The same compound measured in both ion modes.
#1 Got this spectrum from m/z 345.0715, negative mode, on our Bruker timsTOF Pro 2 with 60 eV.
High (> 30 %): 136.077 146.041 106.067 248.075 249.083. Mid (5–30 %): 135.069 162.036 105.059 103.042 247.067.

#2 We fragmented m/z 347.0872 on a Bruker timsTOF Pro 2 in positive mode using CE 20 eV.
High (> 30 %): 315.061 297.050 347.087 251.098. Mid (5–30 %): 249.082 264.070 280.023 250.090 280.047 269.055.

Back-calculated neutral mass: 346.0788 from 345.0715 as [M-H]-; 346.0799 from 347.0872 as [M+H]+.
1. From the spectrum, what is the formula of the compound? C17H15FN2O3S
2. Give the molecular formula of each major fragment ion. from the [M+H]+ precursor, 315.061 C16H12FN2O2S+, 297.050 C16H10FN2OS+, 269.055 C15H10FN2S+
3. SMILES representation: COCc1cccc(NS(=O)(=O)c2ccc(F)c3ncccc23)c1
